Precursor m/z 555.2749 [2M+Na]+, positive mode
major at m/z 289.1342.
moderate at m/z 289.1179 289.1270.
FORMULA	C14H19FN2O2
PRECURSOR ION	C28H38F2N4NaO4+
INSTRUMENT	Bruker timsTOF Pro 2
COLLISION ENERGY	40 eV
CCS	214.6
